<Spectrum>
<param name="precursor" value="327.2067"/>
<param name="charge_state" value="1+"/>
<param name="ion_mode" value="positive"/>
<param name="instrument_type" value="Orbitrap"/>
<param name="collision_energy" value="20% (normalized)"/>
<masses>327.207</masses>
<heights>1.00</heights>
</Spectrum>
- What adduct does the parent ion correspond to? [M+H]+
- Best-fit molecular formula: C20H26N2O2
- Compound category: Cinchona alkaloids
- Substructures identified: alcohol; methoxy; tertiary amine; benzene ring; pyridine; piperidine
- Give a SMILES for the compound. CCC1CN2CCC1CC2C(O)c1ccnc2ccc(OC)cc12
- Natural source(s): Cinchona calisaya, Cinchona pubescens
